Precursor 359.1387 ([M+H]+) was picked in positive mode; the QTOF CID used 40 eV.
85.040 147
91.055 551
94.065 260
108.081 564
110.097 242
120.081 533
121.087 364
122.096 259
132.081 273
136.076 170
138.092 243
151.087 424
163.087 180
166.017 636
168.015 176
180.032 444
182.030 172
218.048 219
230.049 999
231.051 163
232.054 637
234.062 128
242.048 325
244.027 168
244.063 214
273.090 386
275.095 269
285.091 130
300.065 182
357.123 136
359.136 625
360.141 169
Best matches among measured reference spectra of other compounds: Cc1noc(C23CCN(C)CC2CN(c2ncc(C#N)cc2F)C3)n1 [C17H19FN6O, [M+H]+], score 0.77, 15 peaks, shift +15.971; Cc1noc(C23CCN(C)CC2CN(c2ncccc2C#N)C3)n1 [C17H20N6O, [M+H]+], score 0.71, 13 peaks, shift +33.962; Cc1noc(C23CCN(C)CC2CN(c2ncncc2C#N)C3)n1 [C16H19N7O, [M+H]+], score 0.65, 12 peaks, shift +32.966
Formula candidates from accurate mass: C17H19ClN6O (+1.5 ppm), C15H23F4O3P (-1.9 ppm), C13H27ClN2O5S (-4.2 ppm), C10H15F5N8O (+7.1 ppm), C15H26F3O2PS (-8.1 ppm); 91 CHNOPSFCl formulas within 10 ppm
Q: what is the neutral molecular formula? C17H19ClN6O
Moieties: tertiary amine; nitrile; pyridine; piperidine; pyrrolidine; aryl chloride
Tentative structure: Cc1noc(C23CCN(C)CC2CN(c2ccc(Cl)c(C#N)n2)C3)n1
